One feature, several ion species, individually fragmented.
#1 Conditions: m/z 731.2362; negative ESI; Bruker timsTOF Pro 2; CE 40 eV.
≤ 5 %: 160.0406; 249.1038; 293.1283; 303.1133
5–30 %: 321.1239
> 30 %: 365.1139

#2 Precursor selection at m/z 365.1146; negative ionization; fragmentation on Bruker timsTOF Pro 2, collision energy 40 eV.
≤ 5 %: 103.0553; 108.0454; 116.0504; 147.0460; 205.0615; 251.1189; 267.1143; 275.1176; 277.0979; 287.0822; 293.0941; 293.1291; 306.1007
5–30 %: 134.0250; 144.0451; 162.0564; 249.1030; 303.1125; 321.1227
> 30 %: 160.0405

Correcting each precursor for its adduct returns 366.1217 from 731.2362 as [2M-H]-; 366.1219 from 365.1146 as [M-H]-.
Question: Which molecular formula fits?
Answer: C20H18N2O5
Question: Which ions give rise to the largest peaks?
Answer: from the [M-H]- precursor, 321.1227 C19H17N2O3-; 303.1125 C19H15N2O2-; 249.1030 C16H13N2O-; 160.0405 C9H6NO2-; 144.0451 C9H6NO-
Question: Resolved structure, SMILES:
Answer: CC1Oc2c(cccc2C(=O)N2CCc3cccc(C(=O)O)c3C2)NC1=O
